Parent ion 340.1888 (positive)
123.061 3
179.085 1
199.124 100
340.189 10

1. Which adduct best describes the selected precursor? [M+H]+
2. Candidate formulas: C19H24F3NO (+1.5 ppm), C17H21N7O (+2.3 ppm), C13H27ClFN5O2 (-6.5 ppm), C16H28F3NOS (-8.4 ppm); 33 CHNOPSFCl formulas within 10 ppm
3. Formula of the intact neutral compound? C17H21N7O
4. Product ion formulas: 199.124 C13H15N2+
5. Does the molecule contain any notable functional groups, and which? amide, benzene ring, pyrazole
6. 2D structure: Cc1ccccc1-n1nc(C)c(CN(C)C(=O)Cn2cnnn2)c1C
7. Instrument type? Bruker timsTOF Pro 2
8. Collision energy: 20 eV
9. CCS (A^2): 174.5
